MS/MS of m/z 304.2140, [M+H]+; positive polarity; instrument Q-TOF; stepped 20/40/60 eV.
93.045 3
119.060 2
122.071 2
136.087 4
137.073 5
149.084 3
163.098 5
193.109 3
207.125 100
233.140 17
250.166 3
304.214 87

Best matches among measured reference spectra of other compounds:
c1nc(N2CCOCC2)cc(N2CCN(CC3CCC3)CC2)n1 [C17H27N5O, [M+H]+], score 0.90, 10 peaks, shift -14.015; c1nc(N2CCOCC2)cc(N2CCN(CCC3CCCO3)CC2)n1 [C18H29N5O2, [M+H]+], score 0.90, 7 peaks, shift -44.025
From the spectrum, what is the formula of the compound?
C16H25N5O
MS2 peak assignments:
233.140 C12H17N4O+, 207.125 C10H15N4O+, 193.109 C9H13N4O+, 163.098 C8H11N4+, 149.084 C7H9N4+, 136.087 C7H10N3+
Annotation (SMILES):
c1nc(N2CCOCC2)cc(N2CCN(CC3CC3)CC2)n1
